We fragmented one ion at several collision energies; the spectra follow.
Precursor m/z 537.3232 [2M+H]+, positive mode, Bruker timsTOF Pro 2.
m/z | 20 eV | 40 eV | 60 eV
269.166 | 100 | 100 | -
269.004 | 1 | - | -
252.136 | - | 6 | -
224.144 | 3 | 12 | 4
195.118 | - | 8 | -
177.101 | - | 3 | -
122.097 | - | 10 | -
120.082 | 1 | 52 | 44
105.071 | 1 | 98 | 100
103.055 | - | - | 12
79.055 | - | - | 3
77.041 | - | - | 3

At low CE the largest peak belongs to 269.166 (C17H21N2O+); by high CE, 105.071 (C8H9+) is largest.
{"fragments": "269.166 C17H21N2O+, 224.144 C16H18N+, 120.082 C8H10N+, 105.071 C8H9+, 103.055 C8H7+", "formula": "C17H20N2O", "smiles": "Cc1ccc(CNC(=O)C(N)Cc2ccccc2)cc1"}
